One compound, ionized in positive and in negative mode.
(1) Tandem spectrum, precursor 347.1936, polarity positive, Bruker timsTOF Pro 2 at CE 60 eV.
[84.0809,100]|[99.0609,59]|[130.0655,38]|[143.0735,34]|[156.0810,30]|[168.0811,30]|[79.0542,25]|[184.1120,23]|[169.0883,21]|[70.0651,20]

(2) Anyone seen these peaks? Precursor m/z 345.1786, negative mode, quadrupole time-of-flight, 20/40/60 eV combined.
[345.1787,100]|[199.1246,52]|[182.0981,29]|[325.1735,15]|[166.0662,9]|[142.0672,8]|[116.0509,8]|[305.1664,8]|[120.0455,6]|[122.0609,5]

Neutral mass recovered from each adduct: 346.1863 from 347.1936 as [M+H]+; 346.1859 from 345.1786 as [M-H]-.
1. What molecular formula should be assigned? C20H24F2N2O
2. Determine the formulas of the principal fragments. from the [M+H]+ precursor, 156.0810 C11H10N+, 143.0735 C10H9N+, 130.0655 C9H8N+, 99.0609 C6H8F+, 84.0809 C5H10N+
3. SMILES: c1(C2CCCCN2C(=O)C2CCCC(F)(F)C2)cc2ccccc2[nH]1
